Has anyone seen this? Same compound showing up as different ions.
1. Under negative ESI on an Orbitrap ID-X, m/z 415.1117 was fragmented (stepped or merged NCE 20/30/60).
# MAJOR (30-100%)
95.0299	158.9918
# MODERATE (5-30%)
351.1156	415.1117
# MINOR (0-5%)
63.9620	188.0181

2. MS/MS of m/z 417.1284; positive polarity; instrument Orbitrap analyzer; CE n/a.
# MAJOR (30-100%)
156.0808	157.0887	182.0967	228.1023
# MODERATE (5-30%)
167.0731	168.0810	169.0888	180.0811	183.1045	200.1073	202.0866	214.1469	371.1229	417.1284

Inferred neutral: 416.1190 from 415.1117 as [M-H]-; 416.1211 from 417.1284 as [M+H]+
Formula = C21H21FN2O4S
Fragments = from the [M+H]+ precursor, 228.1023 C14H14NO2+; 182.0967 C13H12N+; 168.0810 C12H10N+; 157.0887 C11H11N+; 156.0808 C11H10N+
Smiles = CN(C1CCc2c(CC(=O)O)c3ccccc3n2C1)S(=O)(=O)c1ccc(F)cc1
